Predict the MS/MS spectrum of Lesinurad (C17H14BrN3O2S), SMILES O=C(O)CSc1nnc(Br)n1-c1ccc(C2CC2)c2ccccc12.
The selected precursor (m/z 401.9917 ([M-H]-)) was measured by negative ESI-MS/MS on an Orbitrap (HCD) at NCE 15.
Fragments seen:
78.9189/8 (Br-)
176.9001/100 (C2BrN3S-)
343.9849/3 (C15H11BrN3S-)
358.0006/26 (C16H13BrN3S-)
401.9903/3 (C17H13BrN3O2S-)
